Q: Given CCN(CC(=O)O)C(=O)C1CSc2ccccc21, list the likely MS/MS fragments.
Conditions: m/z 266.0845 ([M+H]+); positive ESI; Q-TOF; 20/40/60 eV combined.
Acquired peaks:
strong (>30%): 91.0543 [C7H7+] 135.0266 [C8H7S+]
medium (5-30%): 104.0707 [C4H10NO2+] 137.0238 [C7H5O3+]
weak (<5%): 266.0859 [C13H16NO3S+]
